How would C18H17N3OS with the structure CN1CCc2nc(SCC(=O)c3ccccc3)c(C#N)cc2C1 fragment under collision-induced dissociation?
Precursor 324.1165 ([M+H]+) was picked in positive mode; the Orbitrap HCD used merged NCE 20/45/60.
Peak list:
324.1161:100 281.0745:72 105.0333:25 295.0902:18 44.0494:12 283.0901:10 203.0274:9 175.0327:4 95.0490:3 280.0668:3
